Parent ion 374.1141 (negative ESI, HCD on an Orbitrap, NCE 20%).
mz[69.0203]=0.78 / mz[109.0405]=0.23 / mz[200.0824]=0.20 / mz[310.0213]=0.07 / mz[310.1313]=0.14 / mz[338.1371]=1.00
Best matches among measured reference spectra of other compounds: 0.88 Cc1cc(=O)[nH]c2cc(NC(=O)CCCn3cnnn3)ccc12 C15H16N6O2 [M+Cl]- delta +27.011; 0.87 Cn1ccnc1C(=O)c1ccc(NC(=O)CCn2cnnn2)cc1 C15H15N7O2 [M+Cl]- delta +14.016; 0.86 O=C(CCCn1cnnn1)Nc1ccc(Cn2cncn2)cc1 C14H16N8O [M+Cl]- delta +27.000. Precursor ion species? [M+Cl]-. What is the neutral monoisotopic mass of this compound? 339.1444. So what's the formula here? C16H17N7O2. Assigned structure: Cn1ccnc1C(=O)c1cccc(NC(=O)CCCn2cnnn2)c1.
